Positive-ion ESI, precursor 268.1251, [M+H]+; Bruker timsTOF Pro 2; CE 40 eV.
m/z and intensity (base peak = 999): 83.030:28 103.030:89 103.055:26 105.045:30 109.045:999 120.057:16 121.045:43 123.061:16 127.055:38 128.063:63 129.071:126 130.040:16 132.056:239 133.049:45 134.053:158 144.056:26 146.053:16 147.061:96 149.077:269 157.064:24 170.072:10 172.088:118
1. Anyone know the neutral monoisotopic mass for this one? 267.1172
2. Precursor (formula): C16H15FN3+
3. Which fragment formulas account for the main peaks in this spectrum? 149.077 C10H10F+; 132.056 C7H6N3+; 109.045 C7H6F+
4. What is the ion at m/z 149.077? C10H10F+
5. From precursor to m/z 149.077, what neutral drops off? C6H5N3
6. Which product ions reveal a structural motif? 109.045 = fluorobenzyl
7. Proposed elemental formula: C16H14FN3
8. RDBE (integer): 11
9. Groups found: aniline nitrogen, nitrile, benzene ring, pyridine, pyrrolidine, aryl fluoride
10. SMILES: N#Cc1ccc(N2CCCC2c2ccc(F)cc2)nc1
